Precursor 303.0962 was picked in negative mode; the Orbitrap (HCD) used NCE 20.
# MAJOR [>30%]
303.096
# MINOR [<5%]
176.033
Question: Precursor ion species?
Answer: [M-H]-
Question: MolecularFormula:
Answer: C13H15F3N2O3
Question: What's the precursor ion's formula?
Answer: C13H14F3N2O3-
Question: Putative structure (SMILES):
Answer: COC1CCN(C(=O)c2cc(C(F)(F)F)c[nH]c2=O)CC1
